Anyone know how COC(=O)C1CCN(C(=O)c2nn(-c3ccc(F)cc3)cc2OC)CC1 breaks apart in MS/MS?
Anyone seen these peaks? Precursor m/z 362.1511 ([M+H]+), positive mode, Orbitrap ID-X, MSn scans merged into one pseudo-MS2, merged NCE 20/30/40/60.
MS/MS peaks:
# above 30% of base peak
122.0399, 219.0566 [C11H8FN2O2+], 362.1506 [C18H21FN3O4+]
# 5-30%
70.0286 [C3H4NO+], 75.0228 [C6H3+], 113.0396, 123.0352
# below 5%
109.0447 [C7H6F+], 237.0669
